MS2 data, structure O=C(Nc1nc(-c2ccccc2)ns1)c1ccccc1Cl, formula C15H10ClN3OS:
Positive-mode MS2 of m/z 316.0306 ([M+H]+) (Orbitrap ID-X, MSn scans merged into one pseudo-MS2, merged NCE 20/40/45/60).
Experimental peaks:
m/z: 138.9943, 316.0306, 75.0228, 139.0054, 129.0100, 110.9995, 74.0150, 212.9885, 84.9838, 93.0334, 51.0229, 53.0021, 94.0412, 50.0151
relative abundance: 100.0, 61.8, 58.4, 37.3, 20.4, 10.4, 8.9, 6.3, 5.1, 4.8, 3.6, 3.3, 2.9, 2.6
